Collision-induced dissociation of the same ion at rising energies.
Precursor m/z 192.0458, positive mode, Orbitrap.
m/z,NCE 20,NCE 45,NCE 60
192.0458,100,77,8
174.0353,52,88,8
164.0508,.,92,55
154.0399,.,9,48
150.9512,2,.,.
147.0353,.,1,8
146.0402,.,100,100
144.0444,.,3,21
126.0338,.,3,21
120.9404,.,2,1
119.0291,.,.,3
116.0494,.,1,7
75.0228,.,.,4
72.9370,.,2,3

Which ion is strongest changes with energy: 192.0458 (C10H7FNO2+) at the low end, 146.0402 (C9H5FN+) at the high end.
Which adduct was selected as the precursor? [M+H]+
Interpreted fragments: 174.0353 C10H5FNO+; 164.0508 C9H7FNO+; 146.0402 C9H5FN+; 144.0444 C9H6NO+; 126.0338 C9H4N+
Predicted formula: C10H6FNO2
Resolved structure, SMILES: O=C(O)c1cc(F)cc2cccnc12
